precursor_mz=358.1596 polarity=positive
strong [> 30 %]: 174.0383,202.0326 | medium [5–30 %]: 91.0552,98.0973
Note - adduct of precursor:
[M+H]+
Which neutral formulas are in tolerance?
C16H21F6NO (-1.1 ppm), C15H26ClF2NO4 (+1.3 ppm), C11H25ClFN7OS (+2.6 ppm), C19H23N3O2S (+3.4 ppm), C24H23NS (-7.8 ppm); 63 CHNOPSFCl formulas within 10 ppm
Elemental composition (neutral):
C19H23N3O2S
Hallmark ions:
91.0552 = benzyl/tropylium
Top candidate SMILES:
C(C)(=O)NCC1CCN(C(=O)c2cnc(Cc3ccccc3)s2)CC1
Which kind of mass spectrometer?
Bruker timsTOF Pro 2
Collision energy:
40 eV
Collision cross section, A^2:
187.5
